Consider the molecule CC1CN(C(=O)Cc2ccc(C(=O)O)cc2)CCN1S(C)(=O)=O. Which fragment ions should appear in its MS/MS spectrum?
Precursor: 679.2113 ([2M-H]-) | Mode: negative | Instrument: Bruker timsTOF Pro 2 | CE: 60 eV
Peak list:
DOMINANT:
120.012 / 177.069 / 177.074
INTERMEDIATE:
134.028
